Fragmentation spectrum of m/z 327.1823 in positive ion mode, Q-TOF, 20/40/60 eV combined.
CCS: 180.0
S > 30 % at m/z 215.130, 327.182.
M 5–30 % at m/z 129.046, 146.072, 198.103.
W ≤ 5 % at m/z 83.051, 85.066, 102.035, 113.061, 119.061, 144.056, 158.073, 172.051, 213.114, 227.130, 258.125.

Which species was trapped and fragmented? [M+H]+. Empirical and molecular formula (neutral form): C18H22N4O2. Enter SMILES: C(=O)(Nc1nc2ccccc2nc1N1CCCC1)C1COC(C)C1.
